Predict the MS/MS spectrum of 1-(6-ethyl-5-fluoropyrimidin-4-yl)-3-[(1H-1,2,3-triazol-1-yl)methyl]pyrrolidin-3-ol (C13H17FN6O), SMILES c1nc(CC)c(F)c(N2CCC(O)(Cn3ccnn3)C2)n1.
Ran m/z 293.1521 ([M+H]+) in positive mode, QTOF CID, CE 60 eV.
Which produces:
208.1256 100, 154.0786 70, 126.0596 56, 125.0520 46, 127.0642 38, 193.1022 34, 140.0678 31, 112.0446 28,
139.0564 22, 141.0786 20, 142.0787 19, 180.0941 13
